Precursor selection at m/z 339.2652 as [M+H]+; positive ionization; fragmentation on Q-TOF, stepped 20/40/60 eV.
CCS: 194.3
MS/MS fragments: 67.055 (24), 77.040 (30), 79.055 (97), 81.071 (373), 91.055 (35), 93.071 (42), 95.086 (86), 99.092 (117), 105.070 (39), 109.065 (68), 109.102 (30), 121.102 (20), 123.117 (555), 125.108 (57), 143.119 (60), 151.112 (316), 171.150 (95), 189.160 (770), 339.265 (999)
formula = C19H34N2O3
groups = amide; alcohol; tertiary amine; piperazine
smiles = CCOCC(O)CN1CCN(C(=O)C2C(C=C(C)C)C2(C)C)CC1
